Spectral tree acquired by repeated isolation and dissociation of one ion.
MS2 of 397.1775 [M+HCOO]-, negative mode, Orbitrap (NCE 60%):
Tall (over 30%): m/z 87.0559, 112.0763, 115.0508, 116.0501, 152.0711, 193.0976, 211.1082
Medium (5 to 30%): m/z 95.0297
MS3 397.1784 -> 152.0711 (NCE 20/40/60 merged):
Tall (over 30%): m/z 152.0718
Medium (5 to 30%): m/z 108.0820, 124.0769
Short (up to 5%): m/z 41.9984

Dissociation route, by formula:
C19H26FN2O6- -(C11H16FNO4)-> C8H10NO2-
What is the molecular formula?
C18H25FN2O4
Q: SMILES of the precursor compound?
CC(O)C(NC(=O)C1CCCC1)C(=O)NCC(O)c1ccccc1F
